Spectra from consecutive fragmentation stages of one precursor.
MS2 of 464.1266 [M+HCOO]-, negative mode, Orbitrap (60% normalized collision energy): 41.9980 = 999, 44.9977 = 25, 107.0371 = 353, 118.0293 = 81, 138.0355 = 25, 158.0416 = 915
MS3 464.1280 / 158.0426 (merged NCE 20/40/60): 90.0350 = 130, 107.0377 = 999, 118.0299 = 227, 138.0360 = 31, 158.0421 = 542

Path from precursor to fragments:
C21H20F2N3O7-, minus C14H14N2O6 gives C7H6F2NO-
Q: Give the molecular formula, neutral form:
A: C20H19F2N3O5
Q: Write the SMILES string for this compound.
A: O=C(Nc1ccc(OC(F)F)cc1)NC1CC(=O)N(c2ccc3c(c2)OCCO3)C1
